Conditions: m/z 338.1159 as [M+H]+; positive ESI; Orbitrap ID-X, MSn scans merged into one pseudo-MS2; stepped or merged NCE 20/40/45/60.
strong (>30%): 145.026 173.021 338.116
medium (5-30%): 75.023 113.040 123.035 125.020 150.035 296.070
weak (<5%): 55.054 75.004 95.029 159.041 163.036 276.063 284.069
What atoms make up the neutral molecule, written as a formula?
C18H15F4NO
Note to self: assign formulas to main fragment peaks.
173.021 C8H4F3O+; 145.026 C7H4F3+; 75.023 C6H3+
Inferred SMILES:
CC1CCc2cc(F)ccc2N1C(=O)c1cccc(C(F)(F)F)c1
